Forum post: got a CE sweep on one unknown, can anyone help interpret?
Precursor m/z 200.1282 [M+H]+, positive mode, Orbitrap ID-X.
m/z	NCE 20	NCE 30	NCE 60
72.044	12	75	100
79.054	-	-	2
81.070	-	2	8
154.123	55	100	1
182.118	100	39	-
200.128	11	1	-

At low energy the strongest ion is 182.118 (C10H16NO2+), but at high energy 72.044 (C3H6NO+) outgrows it.
{"fragments": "182.118 C10H16NO2+; 154.123 C9H16NO+; 72.044 C3H6NO+", "formula": "C10H17NO3", "smiles": "CN(C)C(=O)C1CCC(C(=O)O)CC1"}
